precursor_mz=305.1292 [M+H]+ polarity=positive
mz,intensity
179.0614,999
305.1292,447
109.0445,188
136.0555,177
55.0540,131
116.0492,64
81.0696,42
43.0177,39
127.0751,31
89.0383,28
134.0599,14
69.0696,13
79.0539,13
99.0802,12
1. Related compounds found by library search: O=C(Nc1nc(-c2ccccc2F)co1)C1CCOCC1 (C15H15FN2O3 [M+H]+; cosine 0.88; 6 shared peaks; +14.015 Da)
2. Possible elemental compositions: C8H21FN4O5S (+0.8 ppm), C16H17FN2O3 (-1.3 ppm), C9H14F2N8O2 (+3.8 ppm), C10H23Cl2FN4O (-4.5 ppm), C11H20N4O4S (+4.6 ppm); 22 CHNOPSFCl formulas within 5 ppm
3. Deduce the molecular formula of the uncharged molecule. C16H17FN2O3
4. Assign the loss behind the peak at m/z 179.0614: C7H10O2
5. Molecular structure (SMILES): c1ccc(F)c(-c2coc(NC(=O)C3CCOC(C)C3)n2)c1
6. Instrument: Orbitrap ID-X
7. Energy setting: stepped or merged NCE 15/20/30/60
